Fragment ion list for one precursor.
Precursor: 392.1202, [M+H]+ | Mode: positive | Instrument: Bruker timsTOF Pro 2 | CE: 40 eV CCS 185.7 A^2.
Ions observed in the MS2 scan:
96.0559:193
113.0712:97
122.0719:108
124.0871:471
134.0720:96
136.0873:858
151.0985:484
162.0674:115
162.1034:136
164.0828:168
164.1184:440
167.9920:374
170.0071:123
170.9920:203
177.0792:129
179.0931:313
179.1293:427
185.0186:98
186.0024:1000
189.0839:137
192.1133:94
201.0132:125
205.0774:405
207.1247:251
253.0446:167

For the [M+H]+ case the neutral comes to 392.1202 - 1.0073 = 391.1129 Da.
Mass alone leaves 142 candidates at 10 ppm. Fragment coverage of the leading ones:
C16H17N5O7 +0.3 ppm, 100%
C17H21N5O2S2 -1.9 ppm, 100%
C17H18FN5O3S +3.8 ppm, 98%
Tied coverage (C17H18FN5O3S / C16H17N5O7). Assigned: C17H18FN5O3S | +3.8 ppm | RDBE 11
Top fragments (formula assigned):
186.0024 C7H5FNO2S+, loss of C10H14N4O
179.1293 C9H15N4+, loss of C8H4FNO3S
164.1184 C9H14N3+, loss of C8H5FN2O3S
136.0873 C7H10N3+, loss of C10H9FN2O3S
124.0871 C6H10N3+, loss of C11H9FN2O3S
Pretty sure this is 2-cyano-N-[1-(1-ethyl-1H-pyrazol-5-yl)-2-oxopiperidin-3-yl]-3-fluorobenzene-1-sulfonamide, C17H18FN5O3S, SMILES N(C1CCCN(c2ccnn2CC)C1=O)S(=O)(=O)c1cccc(F)c1C#N.
